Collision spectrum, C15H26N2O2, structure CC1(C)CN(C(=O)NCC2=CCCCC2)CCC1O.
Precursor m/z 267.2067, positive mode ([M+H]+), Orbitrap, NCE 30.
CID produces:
| m/z | rel. int. | ion |
|---|---|---|
| 267.207 | 44 | C15H27N2O2+ |
| 156.102 | 100 | C8H14NO2+ |
| 138.091 | 79 | C8H12NO+ |
| 130.123 | 42 | C7H16NO+ |
| 113.096 | 7 | C7H13O+ |
| 112.112 | 54 | C7H14N+ |
| 95.086 | 16 | C7H11+ |
| 70.065 | 4 | C4H8N+ |
